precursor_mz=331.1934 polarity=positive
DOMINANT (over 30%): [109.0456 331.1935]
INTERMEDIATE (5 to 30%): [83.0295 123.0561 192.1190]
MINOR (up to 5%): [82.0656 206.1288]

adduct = [M+H]+
formula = C18H23FN4O
fragments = 192.1190 C12H15FN+, 123.0561 C6H7N2O+, 109.0456 C7H6F+
groups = amide; tertiary amine; benzene ring; piperidine; pyrazole; aryl fluoride
smiles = CCc1cc(C(=O)NC2CCN(Cc3ccc(F)cc3)CC2)[nH]n1
instrument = Bruker timsTOF Pro 2
collision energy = 20/40/60 eV combined
ccs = 181.5
